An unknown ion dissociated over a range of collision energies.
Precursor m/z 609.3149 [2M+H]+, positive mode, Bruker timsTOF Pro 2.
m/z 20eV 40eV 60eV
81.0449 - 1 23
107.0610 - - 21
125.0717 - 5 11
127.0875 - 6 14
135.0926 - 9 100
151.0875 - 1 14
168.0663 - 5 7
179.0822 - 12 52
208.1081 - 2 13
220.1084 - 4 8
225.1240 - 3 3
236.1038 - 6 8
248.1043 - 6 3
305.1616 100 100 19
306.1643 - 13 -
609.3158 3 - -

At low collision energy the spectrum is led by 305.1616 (C15H21N4O3+); at high energy, 135.0926 (C8H11N2+) takes over.
1. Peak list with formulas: 305.1616 C15H21N4O3+, 208.1081 C10H14N3O2+, 179.0822 C9H11N2O2+, 151.0875 C8H11N2O+, 135.0926 C8H11N2+, 127.0875 C6H11N2O+, 125.0717 C6H9N2O+, 107.0610 C6H7N2+
2. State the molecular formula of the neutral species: C15H20N4O3
3. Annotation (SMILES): C1(c2cn[nH]c2)OCCCC1C(=O)N1CC(=O)N(C2CC2)C1
